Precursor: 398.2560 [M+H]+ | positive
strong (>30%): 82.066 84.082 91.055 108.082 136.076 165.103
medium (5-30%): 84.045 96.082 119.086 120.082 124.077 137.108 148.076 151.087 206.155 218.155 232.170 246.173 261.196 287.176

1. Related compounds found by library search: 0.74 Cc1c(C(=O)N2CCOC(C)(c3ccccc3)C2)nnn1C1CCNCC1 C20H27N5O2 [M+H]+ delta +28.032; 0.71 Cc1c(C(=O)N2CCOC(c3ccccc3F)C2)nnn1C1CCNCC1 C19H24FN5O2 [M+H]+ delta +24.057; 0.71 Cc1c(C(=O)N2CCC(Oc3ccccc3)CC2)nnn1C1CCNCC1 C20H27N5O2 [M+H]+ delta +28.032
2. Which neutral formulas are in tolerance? C22H31N5O2 (+2.4 ppm), C19H37F2NO3S (+6.3 ppm), C16H36FN5O3S (-9.0 ppm), C14H32FN7O5 (+9.6 ppm); 36 CHNOPSFCl formulas within 10 ppm
3. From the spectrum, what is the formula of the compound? C22H31N5O2
4. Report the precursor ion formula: C22H32N5O2+
5. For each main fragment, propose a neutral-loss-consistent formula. 136.076 C8H10NO+, 108.082 C7H10N+, 91.055 C7H7+, 84.082 C5H10N+, 82.066 C5H8N+
6. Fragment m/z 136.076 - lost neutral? C14H22N4O
7. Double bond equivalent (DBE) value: 10
8. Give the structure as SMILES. Cc1c(C(=O)N2CCC(OCCCc3ccccc3)C2)nnn1C1CCNCC1
9. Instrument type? Bruker timsTOF Pro 2
10. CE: 40 eV
11. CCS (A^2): 194.9
